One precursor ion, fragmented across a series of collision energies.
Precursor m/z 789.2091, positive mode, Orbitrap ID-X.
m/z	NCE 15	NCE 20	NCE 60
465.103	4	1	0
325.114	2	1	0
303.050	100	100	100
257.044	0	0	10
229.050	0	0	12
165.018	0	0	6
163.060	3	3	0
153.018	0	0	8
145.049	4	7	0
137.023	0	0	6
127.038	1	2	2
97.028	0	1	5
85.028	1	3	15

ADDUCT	[M+H]+
FRAGMENTS	303.050 C15H11O7+; 257.044 C14H9O5+; 85.028 C4H5O2+
FORMULA	C33H40O22
CLASS	Flavonoid glycosides
NP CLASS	Shikimates and Phenylpropanoids; Flavonoids
SMILES	O=c1c(OC2OC(CO)C(O)C(O)C2OC2OC(CO)C(O)C(O)C2OC2OC(CO)C(O)C(O)C2O)c(-c2ccc(O)c(O)c2)oc2cc(O)cc(O)c12
MAIN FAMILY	Fabaceae
